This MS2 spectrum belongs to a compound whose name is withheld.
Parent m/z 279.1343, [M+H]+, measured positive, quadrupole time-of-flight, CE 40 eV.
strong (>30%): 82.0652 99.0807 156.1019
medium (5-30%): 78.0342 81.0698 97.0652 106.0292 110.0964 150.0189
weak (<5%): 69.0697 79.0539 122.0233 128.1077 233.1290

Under [M+H]+, neutral M equals 279.1343 - 1.0073 = 278.1270 Da.
My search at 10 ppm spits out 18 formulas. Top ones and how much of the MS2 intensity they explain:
C14H18N2O4 +1.3 ppm, 100%
C8H19N6O3P +5.0 ppm, 95%
C12H15FN6O -7.6 ppm, 98%
Candidate C14H18N2O4 preferred (+1.3 ppm, RDBE 7); candidates such as C12H15FN6O achieve the same coverage only with more heteroatom kinds.
Proposed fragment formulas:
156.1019 C8H14NO2+, loss of C6H5NO2
150.0189 C7H4NO3+, loss of C7H15NO
110.0964 C7H12N+, loss of C7H7NO4
106.0292 C6H4NO+, loss of C8H15NO3
99.0807 C6H11O+, loss of C8H8N2O3
97.0652 C6H9O+, loss of C8H10N2O3
82.0652 C5H8N+, loss of C9H11NO4
81.0698 C6H9+, loss of C8H10N2O4
78.0342 C5H4N+, loss of C9H15NO4
Correct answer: CN(CC1CCOCC1)C(=O)c1ccc(C(=O)O)nc1 with formula C14H18N2O4
